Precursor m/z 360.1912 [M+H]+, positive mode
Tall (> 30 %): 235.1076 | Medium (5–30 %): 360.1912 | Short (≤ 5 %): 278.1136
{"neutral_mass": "359.1845", "formula": "C19H25N3O4", "precursor_ion": "C19H26N3O4+", "fragments": "235.1076 C12H15N2O3+", "groups": "lactam, urea, benzene ring", "smiles": "c1c(N2CC(CNC(=O)NC3CCCCC3)CC2=O)ccc2c1OCO2", "instrument": "Orbitrap ID-X", "collision_energy": "NCE 15%"}
